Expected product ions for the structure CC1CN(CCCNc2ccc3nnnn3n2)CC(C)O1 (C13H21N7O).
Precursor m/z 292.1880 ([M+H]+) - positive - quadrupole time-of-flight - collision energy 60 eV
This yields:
{"mz": [70.065, 94.041, 128.107, 84.081, 110.096, 68.050, 80.049, 95.060, 93.045, 94.065, 78.033, 67.030, 85.088, 123.068, 77.039, 95.049, 82.064, 67.042, 86.060, 111.067], "abundance": [100, 89, 79, 73, 49, 44, 37, 33, 32, 32, 29, 24, 24, 21, 21, 21, 18, 17, 16, 16], "assignment": ["C4H8N+", "", "C7H14NO+", "C5H10N+", "C7H12N+", "C4H6N+", "C5H6N+", "", "", "C6H8N+", "C5H4N+", "", "C5H11N+", "", "", "C6H7O+", "C5H8N+", "C4H5N+", "C4H8NO+", ""]}
